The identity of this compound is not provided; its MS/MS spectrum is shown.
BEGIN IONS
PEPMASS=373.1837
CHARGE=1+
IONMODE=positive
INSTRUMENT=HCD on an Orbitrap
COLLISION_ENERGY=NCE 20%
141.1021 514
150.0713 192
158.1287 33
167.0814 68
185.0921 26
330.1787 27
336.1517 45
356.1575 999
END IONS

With [M+H]+ as the ion type, we get M = 373.1837 - 1.0073 = 372.1764.
Searched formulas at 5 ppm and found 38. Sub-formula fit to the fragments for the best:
C20H22F2N4O +0.7 ppm, 91%
C15H20N10O2 -1.7 ppm, 86%
C17H23F3N4O2 -2.4 ppm, 96%
C12H29FN6O2S2 -3.5 ppm, 85%
Annotation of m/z 167.0814 as C8H11N2O2+ requires C17H23F3N4O2; C20H22F2N4O cannot supply it.
The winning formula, C17H23F3N4O2, shows a -2.4 ppm deviation and RDBE 7.
Fragment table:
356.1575 C17H21F3N3O2+, loss of ammonia (H3N)
336.1517 C17H20F2N3O2+, loss of FH4N
167.0814 C8H11N2O2+, loss of C9H13F3N2
158.1287 C7H16N3O+, loss of C10H8F3NO
150.0713 C9H9FN+, loss of C8H15F2N3O2
141.1021 C7H13N2O+, loss of C10H11F3N2O
Substructures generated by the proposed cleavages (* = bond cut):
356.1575 *C(=O)NCC1CCCN(C(=O)NCCc2ccccc2C(F)(F)F)C1
167.0814 *C(=O)NCC1CCCN(C(*)=O)C1
158.1287 *N1CCCC(CNC(N)=O)C1
Pretty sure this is N1(C(=O)NCCc2ccccc2C(F)(F)F)CCCC(CNC(N)=O)C1 - formula checks out as C17H23F3N4O2.
